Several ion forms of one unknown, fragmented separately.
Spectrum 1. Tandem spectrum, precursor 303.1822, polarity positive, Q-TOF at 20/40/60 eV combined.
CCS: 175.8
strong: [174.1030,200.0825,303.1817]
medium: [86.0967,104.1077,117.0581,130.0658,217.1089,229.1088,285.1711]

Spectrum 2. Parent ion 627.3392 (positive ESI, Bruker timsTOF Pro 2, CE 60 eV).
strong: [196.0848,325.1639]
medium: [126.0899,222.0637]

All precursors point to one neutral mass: 302.1749 from 303.1822 as [M+H]+; 302.1750 from 627.3392 as [2M+Na]+.
What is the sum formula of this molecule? C16H22N4O2. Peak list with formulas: from the [2M+Na]+ precursor, 325.1639 C16H22N4NaO2+, 222.0637 C11H9N3NaO+, 196.0848 C10H11N3Na+, 126.0899 C5H13NNaO+. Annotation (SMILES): Cc1cn(-c2ccccc2)nc1NC(=O)NCC(O)C(C)C. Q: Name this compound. 3-(2-hydroxy-3-methylbutyl)-1-(4-methyl-1-phenyl-1H-pyrazol-3-yl)urea.
